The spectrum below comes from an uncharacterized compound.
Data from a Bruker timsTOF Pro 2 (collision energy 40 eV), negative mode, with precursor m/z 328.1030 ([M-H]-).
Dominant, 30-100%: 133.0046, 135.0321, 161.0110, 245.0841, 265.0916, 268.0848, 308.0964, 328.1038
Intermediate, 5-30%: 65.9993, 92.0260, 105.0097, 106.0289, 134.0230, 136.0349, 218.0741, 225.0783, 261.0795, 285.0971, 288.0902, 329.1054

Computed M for [M-H]-: 328.1030 + 1.0073 = 329.1103
Candidates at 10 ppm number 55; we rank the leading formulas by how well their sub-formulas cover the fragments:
C13H14F3N5O2 +1.0 ppm, 87%
C10H16ClN9O2 -3.9 ppm, 67%
C14H18F2N3O2P -0.6 ppm, 66%
C15H15N5O4 -6.5 ppm, 64%
Only C13H14F3N5O2 explains m/z 308.0964, assigning it to C13H12F2N5O2-; C10H16ClN9O2 does not.
Given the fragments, C13H14F3N5O2 is the most plausible formula (+1.0 ppm; RDBE 8).
Breaking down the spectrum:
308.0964 C13H12F2N5O2-, loss of hydrogen fluoride (FH)
288.0902 C13H11FN5O2-, loss of F2H2
268.0848 C13H10N5O2-, loss of F3H3
161.0110 C6HN4O2-, loss of C7H12F3N
134.0230 C5H3F3N-, loss of C8H10N4O2
Here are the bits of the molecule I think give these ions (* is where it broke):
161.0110 *C(=O)c1n[nH]c2c(=O)[nH]cnc12
The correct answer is 3-[2-methyl-5-(trifluoromethyl)piperidine-1-carbonyl]-1H,6H,7H-pyrazolo[4,3-d]pyrimidin-7-one, C13H14F3N5O2, SMILES C1C(C(F)(F)F)CCC(C)N1C(=O)c1n[nH]c2c(=O)[nH]cnc12.
